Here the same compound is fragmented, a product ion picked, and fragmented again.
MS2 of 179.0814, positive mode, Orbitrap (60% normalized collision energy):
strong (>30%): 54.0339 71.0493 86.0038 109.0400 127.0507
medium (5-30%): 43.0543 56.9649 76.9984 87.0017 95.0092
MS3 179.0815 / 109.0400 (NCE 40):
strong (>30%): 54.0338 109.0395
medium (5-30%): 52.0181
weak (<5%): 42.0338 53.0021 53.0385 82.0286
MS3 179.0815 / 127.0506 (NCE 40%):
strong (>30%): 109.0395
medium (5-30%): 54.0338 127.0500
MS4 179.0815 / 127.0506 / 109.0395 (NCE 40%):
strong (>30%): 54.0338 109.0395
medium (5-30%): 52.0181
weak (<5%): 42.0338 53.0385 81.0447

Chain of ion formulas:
C9H11N2O2+, minus C4H6O gives C5H5N2O+
C9H11N2O2+, minus C4H4 gives C5H7N2O2+, minus H2O gives C5H5N2O+
{"adduct": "[M+H-H2O]+", "formula": "C9H12N2O3", "smiles": "Cn1nc(C(=O)O)cc1C1CCCO1"}
